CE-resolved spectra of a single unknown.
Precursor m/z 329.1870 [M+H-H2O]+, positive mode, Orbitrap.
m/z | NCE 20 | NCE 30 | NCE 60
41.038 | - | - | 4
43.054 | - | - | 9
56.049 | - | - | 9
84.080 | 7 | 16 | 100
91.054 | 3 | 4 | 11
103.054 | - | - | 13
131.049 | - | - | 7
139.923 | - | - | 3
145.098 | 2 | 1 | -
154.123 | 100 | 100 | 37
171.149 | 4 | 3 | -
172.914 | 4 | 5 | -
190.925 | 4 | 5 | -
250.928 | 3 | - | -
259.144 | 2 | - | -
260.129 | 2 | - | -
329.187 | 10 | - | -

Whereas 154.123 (C9H16NO+) is the most intense fragment under gentle conditions, 84.080 (C5H10N+) prevails under harsh ones.
fragments: 154.123 C9H16NO+; 103.054 C8H7+; 91.054 C7H7+; 84.080 C5H10N+
formula: C19H26N2O4
smiles: CC(C)C(=O)NC1CCCN(C(=O)CCc2ccccc2C(=O)O)C1
